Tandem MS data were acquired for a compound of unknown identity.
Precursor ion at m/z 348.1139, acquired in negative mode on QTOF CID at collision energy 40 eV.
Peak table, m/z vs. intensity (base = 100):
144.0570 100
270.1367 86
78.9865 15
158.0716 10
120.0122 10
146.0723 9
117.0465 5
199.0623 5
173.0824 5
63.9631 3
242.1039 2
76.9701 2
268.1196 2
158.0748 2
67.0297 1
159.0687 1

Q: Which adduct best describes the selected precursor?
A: [M-H]-
Q: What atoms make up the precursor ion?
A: C15H18N5O3S-
Q: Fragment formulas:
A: 270.1367 C14H16N5O-, 146.0723 C8H8N3-, 144.0570 C8H6N3-, 120.0122 C3H6NO2S-, 78.9865 CH3O2S-
Q: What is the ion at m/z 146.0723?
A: C8H8N3-
Q: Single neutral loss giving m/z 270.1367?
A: CH2O2S
Q: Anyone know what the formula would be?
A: C15H19N5O3S
Q: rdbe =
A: 9
Q: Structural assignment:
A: CS(=O)(=O)N1CCCC1C(=O)NCc1ccnc(-n2cccn2)c1
